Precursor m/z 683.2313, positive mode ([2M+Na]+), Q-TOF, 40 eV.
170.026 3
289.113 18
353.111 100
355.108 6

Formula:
C15H20F2N2O2S
